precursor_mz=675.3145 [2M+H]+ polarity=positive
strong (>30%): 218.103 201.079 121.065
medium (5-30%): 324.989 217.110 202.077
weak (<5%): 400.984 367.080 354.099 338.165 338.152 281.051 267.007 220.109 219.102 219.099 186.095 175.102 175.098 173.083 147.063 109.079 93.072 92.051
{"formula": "C18H19N5O2", "fragments": "218.103 C10H12N5O+, 201.079 C10H9N4O+, 121.065 C8H9O+", "smiles": "c1nn(Cc2ccccn2)cc1NC(=O)NC(C)c1cccc(O)c1", "instrument": "Bruker timsTOF Pro 2", "collision_energy": "60 eV", "ccs": "242.1"}
